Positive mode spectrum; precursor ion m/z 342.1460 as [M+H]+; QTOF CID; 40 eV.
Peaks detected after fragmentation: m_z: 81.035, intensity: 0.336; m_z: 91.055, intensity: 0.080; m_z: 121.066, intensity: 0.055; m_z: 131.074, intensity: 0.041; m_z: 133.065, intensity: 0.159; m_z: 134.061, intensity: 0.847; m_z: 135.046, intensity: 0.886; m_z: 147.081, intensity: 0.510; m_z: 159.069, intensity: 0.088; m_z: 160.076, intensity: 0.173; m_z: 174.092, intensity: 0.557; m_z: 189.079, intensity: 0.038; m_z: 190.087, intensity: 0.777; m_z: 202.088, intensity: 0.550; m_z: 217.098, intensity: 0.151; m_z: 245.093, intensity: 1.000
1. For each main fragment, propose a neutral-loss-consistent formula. 245.093 C13H13N2O3+; 217.098 C12H13N2O2+; 202.088 C12H12NO2+; 190.087 C11H12NO2+; 174.092 C11H12NO+; 160.076 C10H10NO+; 134.061 C8H8NO+; 81.035 C5H5O+
2. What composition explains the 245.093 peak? C13H13N2O3+
3. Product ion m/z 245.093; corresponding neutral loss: C5H7NO
4. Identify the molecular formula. C18H19N3O4
5. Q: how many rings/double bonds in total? 11
6. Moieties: methoxy; urea; benzene ring; furan
7. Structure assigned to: 1-[(furan-2-yl)methyl]-3-{2-[2-(4-methoxyphenyl)-1,3-oxazol-4-yl]ethyl}urea
8. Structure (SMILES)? COc1ccc(-c2nc(CCNC(=O)NCc3ccco3)co2)cc1
